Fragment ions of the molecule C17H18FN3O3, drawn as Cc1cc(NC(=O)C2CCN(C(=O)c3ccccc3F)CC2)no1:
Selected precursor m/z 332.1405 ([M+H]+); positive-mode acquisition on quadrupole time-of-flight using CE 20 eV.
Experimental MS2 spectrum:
**above 30% of base peak** 123.0244 [C7H4FO+], 206.0982 [C12H13FNO+], 234.0932 [C13H13FNO2+], 332.1410 [C17H19FN3O3+]
**5-30%** 99.0556 [C4H7N2O+]
Ion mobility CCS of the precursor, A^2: 175.1
